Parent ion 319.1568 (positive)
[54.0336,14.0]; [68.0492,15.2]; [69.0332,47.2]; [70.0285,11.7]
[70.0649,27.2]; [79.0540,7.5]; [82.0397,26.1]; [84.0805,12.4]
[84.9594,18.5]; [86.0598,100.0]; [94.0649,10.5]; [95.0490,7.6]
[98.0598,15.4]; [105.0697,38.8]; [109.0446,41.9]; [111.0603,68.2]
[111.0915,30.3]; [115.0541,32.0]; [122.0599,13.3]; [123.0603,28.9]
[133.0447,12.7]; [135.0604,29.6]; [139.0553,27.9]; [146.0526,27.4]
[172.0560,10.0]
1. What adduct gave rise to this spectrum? [M+H]+
2. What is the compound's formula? C16H19FN4O2
3. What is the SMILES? Cc1cc(F)ccc1C(O)Cn1cc(CN2CCCC2=O)nn1
4. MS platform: Orbitrap ID-X
5. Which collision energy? 60% (normalized)
